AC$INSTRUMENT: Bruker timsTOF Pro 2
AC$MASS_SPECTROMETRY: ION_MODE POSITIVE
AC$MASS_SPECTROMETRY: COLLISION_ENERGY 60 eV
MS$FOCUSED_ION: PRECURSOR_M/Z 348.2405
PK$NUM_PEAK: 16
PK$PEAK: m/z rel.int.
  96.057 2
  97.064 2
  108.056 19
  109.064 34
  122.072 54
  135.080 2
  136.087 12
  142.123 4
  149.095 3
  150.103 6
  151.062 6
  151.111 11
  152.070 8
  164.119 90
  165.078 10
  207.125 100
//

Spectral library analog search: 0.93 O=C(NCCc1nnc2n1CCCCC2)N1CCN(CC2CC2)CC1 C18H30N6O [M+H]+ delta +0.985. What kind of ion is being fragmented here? [M+H]+. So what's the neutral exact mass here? 347.2321. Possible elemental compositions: C17H34ClN3O2 (-2.1 ppm), C18H29N5O2 (+3.2 ppm), C17H33NO6 (+7.0 ppm), C23H29N3 (-8.4 ppm); 12 CHNOPSFCl formulas within 10 ppm. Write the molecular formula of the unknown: C18H29N5O2. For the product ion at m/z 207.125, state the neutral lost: C8H15NO. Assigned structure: O=C(NCCc1nnc2n1CCCCC2)N1CCC2(CCCOC2)C1.
